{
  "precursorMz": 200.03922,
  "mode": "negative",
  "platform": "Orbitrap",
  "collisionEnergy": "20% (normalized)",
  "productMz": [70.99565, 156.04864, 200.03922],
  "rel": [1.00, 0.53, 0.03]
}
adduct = [M-H]-
formula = C8H11NO3S
fragments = 156.04864 C7H10NOS-
smiles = COC(C)c1nc(C)c(C(=O)O)s1
